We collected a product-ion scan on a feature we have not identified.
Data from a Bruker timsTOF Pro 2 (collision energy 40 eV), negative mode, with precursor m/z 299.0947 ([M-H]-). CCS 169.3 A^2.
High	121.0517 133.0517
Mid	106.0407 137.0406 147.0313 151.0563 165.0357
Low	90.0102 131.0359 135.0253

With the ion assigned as [M-H]-, the free molecule has mass 299.0947 + 1.0073 = 300.1020.
Elemental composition C15H13FN4O2 (-0.9 ppm, RDBE 11), picked from 41 formulas within 10 ppm.
Consistent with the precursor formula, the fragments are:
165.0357 C9H6FO2-, loss of C6H6N4
151.0563 C9H8FO-, loss of C6H4N4O
147.0313 C6H3N4O-, loss of C9H9FO
137.0406 C8H6FO-, loss of C7H6N4O
133.0517 C6H5N4-, loss of C9H7FO2
121.0517 C5H5N4-, loss of C10H7FO2
106.0407 C5H4N3-, loss of C10H8FNO2
Assign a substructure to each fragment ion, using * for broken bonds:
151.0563 *C1COc2ccc(F)cc2C1
147.0313 *C(=O)Nc1[nH]nc(C)c1C#N
137.0406 *COc1ccc(F)cc1C*
121.0517 *Nc1[nH]nc(C)c1C#N
The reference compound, Cc1n[nH]c(NC(=O)C2COc3ccc(F)cc3C2)c1C#N, has the formula C15H13FN4O2.
